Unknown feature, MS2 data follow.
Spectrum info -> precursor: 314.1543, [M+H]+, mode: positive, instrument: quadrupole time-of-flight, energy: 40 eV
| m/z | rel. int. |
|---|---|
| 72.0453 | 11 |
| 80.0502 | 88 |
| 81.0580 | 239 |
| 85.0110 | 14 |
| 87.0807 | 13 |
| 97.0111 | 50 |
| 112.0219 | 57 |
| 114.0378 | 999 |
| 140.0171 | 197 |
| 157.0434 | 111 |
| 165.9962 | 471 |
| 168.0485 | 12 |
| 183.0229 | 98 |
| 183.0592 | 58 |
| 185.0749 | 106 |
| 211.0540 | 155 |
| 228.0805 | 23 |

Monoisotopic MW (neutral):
313.1460
Any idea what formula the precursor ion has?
C14H24N3O3S+
Major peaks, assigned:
211.0540 C9H11N2O2S+; 185.0749 C8H13N2OS+; 183.0229 C7H7N2O2S+; 165.9962 C7H4NO2S+; 157.0434 C6H9N2OS+; 140.0171 C6H6NOS+; 114.0378 C5H8NS+; 81.0580 C5H7N+
Annotation, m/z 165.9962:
C7H4NO2S+
What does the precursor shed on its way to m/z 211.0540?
C5H13NO
Top-ranked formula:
C14H23N3O3S
How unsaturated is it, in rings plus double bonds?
5
What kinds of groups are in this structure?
amide, alcohol, urea, thiophene
Structure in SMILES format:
CCNC(=O)c1cc(NC(=O)NC(C)(CC)CO)c(C)s1
